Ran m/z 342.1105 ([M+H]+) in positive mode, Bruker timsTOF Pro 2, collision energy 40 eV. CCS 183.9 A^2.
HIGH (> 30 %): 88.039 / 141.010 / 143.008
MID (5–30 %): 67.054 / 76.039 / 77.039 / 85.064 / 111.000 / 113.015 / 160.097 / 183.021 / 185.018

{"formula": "C16H20ClNO5", "smiles": "C(=O)(CCOc1ccc(Cl)cc1)N(CC(=O)O)C1CCOCC1"}
